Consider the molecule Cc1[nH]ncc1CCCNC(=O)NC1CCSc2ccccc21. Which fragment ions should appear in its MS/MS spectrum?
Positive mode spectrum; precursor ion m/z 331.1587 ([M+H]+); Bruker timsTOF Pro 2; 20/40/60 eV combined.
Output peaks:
95.061, 13 C5H7N2+
105.070, 4 C8H9+
115.055, 19 C9H7+
116.062, 57 C9H8+
121.076, 2 C7H9N2+
123.092, 5 C7H11N2+
134.019, 11 C8H6S+
147.027, 3 C9H7S+
149.043, 100 C9H9S+
151.039, 6
166.098, 45 C8H12N3O+
183.125, 29 C8H15N4O+
CCS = 167.4
